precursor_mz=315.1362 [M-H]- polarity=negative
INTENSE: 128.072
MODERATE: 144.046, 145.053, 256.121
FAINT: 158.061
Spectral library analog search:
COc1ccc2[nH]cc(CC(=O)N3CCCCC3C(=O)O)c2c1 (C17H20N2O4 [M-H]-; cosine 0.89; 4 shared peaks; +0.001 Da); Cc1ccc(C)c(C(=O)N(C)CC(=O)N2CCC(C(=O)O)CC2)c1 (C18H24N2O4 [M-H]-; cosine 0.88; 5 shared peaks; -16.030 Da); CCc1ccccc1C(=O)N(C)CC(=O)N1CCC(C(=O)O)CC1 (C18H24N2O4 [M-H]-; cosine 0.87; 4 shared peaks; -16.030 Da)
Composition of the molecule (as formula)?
C17H20N2O4
Propose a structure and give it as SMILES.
COc1ccc2[nH]cc(CC(=O)N3CCC(C)(C(=O)O)C3)c2c1
What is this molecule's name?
1-[2-(5-methoxy-1H-indol-3-yl)acetyl]-3-methylpyrrolidine-3-carboxylic acid
MS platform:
Bruker timsTOF Pro 2
Collision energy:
40 eV
CCS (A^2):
178.6
